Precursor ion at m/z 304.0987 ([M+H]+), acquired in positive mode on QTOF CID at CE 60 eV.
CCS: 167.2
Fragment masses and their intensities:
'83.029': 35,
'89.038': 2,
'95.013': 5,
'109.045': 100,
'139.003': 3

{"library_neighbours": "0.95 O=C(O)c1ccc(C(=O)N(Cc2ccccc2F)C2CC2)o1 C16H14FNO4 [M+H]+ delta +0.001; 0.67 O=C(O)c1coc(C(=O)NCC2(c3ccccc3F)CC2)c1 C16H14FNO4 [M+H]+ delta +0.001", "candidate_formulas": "C17H10FN5 (-2.0 ppm), C16H14FNO4 (+2.4 ppm), C11H15ClFN5O2 (+5.3 ppm); 50 CHNOPSFCl formulas within 10 ppm", "formula": "C16H14FNO4", "groups": "carboxylic acid, amide, benzene ring, furan, aryl fluoride", "smiles": "O=C(O)c1ccc(C(=O)N(Cc2cccc(F)c2)C2CC2)o1"}
